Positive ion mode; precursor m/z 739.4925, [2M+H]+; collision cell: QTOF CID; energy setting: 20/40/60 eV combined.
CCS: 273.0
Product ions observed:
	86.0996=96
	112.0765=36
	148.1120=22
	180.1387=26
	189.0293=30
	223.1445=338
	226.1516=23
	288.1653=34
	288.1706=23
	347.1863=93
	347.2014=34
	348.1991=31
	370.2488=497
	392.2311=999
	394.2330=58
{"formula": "C22H31N3O2", "precursor_ion": "C44H63N6O4+", "smiles": "O=C(NC1CCC(C(=O)N2CCCCC2)C1)NC1CCC1c1ccccc1"}
